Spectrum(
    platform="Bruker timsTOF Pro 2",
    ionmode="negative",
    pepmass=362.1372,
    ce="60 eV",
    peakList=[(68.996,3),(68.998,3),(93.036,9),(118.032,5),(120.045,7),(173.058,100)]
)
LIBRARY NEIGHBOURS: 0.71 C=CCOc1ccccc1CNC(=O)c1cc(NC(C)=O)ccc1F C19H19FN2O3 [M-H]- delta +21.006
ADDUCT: [M-H]-
NEUTRAL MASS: 363.1446
CANDIDATE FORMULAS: C20H20F3NO2 (-0.4 ppm), C15H26NO7P (-0.6 ppm), C10H27ClN5O5P (+1.8 ppm), C16H30NO2PS2 (-3.0 ppm), C16H22N5O3P (-4.3 ppm); 78 CHNOPSFCl formulas within 10 ppm
FORMULA: C20H20F3NO2
SMILES: CC1COc2ccccc2C1NC(=O)Cc1cccc(CC(F)(F)F)c1
